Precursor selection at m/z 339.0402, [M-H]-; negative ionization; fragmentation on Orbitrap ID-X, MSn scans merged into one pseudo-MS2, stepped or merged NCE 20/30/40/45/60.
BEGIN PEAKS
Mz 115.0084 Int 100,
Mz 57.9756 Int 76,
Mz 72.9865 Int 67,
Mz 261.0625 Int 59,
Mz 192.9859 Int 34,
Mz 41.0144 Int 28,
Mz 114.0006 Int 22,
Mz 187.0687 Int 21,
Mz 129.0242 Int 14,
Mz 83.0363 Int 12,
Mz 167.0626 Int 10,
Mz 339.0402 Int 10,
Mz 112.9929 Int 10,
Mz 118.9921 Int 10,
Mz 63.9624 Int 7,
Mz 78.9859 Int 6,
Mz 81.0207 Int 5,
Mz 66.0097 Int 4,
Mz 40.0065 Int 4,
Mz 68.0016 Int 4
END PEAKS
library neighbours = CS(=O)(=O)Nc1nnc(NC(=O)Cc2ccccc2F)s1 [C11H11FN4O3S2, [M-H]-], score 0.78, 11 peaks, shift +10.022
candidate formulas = C10H14F2N4O3S2 (-0.2 ppm), C12H12N4O6S (-0.8 ppm), C15H17ClN2OS2 (+1.2 ppm), C20H14ClFS (-4.1 ppm); 65 CHNOPSFCl formulas within 5 ppm
formula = C10H14F2N4O3S2
smiles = CS(=O)(=O)Nc1nnc(NC(=O)C2CCCC(F)(F)C2)s1
